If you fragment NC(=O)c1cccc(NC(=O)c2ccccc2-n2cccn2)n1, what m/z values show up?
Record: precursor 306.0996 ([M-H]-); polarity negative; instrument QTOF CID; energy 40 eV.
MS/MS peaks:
93.046 (38, C5H5N2-), 116.051 (100), 119.026 (6, C6H3N2O-), 136.053 (2, C6H6N3O-), 195.057 (4, C12H7N2O-)
Ion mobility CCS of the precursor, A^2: 172.8
